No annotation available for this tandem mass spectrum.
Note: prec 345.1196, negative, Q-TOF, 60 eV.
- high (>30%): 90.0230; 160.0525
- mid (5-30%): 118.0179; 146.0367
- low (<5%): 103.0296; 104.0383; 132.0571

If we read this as [M-H]-, the neutral should be 345.1196 + 1.0073 = 346.1269 Da.
Taking C17H19FN4OS from the 76 candidates at 10 ppm (+1.5 ppm error, RDBE 10).
MS2 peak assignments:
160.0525 C8H6N3O-, loss of C9H12FNS
146.0367 C7H4N3O-, loss of C10H14FNS
118.0179 C6H2N2O-, loss of C11H16FN2S
104.0383 C6H4N2-, loss of C11H14FN2OS
Cleaved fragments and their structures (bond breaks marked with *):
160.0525 *CN(C)C(=O)c1c[nH]c(C#N)c1
146.0367 *N(C)C(=O)c1c[nH]c(C#N)c1
118.0179 *C(=O)c1c[nH]c(C#N)c1
Candidate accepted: CN(CC1CC(F)CN1Cc1cccs1)C(=O)c1c[nH]c(C#N)c1, C17H19FN4OS.
